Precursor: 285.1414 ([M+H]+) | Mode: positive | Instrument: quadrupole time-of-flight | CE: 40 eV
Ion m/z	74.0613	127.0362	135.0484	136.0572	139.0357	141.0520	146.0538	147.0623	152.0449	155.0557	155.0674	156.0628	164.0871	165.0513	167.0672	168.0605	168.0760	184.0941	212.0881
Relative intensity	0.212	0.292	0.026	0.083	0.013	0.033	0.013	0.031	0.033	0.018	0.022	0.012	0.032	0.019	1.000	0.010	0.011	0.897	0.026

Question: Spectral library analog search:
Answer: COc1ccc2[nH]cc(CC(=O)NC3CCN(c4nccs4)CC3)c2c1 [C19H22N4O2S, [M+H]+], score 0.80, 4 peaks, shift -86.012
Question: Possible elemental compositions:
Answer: C16H22ClFO (-0.7 ppm), C14H18F2N2O2 (+1.7 ppm), C8H20N4O7 (+3.3 ppm); 22 CHNOPSFCl formulas within 10 ppm
Question: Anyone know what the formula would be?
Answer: C14H18F2N2O2
Question: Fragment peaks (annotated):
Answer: 184.0941 C10H12F2N+; 167.0672 C10H9F2+; 141.0520 C8H7F2+; 127.0362 C7H5F2+; 74.0613 C3H8NO+
Question: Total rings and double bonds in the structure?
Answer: 6
Question: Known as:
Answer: 2-amino-1-(5,7-difluoro-1-methyl-1,2,3,4-tetrahydroisoquinolin-2-yl)-3-methoxypropan-1-one
Question: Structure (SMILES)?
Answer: COCC(N)C(=O)N1CCc2c(F)cc(F)cc2C1C
